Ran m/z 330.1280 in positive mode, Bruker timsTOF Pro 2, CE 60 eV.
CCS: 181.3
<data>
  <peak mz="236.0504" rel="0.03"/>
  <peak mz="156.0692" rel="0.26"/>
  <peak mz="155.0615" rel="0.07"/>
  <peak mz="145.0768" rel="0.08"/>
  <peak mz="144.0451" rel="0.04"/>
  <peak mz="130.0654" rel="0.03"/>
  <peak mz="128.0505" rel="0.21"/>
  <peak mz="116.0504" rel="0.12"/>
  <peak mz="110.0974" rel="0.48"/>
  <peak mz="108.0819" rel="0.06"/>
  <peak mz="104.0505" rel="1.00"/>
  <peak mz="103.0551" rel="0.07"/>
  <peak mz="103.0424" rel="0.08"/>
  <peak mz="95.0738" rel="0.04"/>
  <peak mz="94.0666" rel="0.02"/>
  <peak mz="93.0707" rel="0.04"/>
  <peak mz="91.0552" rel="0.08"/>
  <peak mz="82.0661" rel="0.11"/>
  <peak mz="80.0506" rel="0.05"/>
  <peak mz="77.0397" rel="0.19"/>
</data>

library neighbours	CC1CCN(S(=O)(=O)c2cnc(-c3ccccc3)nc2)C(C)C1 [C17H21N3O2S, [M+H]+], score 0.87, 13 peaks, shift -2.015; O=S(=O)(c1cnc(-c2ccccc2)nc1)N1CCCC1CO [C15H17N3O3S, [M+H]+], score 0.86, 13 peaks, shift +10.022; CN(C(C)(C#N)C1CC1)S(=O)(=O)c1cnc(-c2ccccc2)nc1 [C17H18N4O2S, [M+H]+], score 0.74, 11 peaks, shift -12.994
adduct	[M+H]+
formula	C17H19N3O2S
diagnostic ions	77.0397 = phenyl
groups	sulfonamide; benzene ring; piperidine; pyrimidine
smiles	c1ccccc1-c1ncc(S(=O)(=O)N2CCCC3(CC3)C2)cn1
